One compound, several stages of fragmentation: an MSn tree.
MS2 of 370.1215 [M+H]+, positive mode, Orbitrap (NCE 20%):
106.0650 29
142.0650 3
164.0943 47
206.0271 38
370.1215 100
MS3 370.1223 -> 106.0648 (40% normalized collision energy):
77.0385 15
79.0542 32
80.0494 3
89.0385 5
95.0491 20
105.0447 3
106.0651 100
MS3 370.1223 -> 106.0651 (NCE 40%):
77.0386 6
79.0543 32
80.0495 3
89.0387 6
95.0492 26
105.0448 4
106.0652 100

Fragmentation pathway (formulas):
C19H20N3O3S+ -(C12H12N2O3S)-> C7H8N+
C19H20N3O3S+ -(C12H12N2O3S)-> C7H8N+
formula: C19H19N3O3S
smiles: c1(S(=O)(=O)Nc2ccc(CC(=O)NC)cc2)c(C)ccc2cccnc12
